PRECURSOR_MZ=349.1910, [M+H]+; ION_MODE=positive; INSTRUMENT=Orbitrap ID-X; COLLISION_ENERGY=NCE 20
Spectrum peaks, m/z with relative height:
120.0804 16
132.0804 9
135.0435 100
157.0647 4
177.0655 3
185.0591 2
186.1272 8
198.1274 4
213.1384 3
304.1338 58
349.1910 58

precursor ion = C22H25N2O2+
fragments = 304.1338 C20H18NO2+; 135.0435 C8H7O2+; 120.0804 C8H10N+
formula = C22H24N2O2
smiles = C(=O)(c1ccc(OC)cc1)N1CCc2cn(CCC)c3cccc(c23)C1
